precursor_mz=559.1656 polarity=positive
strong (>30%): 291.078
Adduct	[2M+Na]+
Formula	C12H16N2O3S
Instrument	Bruker timsTOF Pro 2
Collision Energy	20 eV
Ccs	225.9
